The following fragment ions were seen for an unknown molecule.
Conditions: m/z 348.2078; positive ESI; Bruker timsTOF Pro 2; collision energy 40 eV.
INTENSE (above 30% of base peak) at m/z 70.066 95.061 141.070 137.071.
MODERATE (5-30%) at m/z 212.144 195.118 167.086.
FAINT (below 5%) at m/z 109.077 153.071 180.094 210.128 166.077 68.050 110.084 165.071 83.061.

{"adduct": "[M+H]+", "formula": "C22H25N3O", "smiles": "c1cc(CC2CCCN2C(=O)CCc2cnn(C)c2)cc2ccccc12", "name": "3-(1-methyl-1H-pyrazol-4-yl)-1-{2-[(naphthalen-2-yl)methyl]pyrrolidin-1-yl}propan-1-one"}
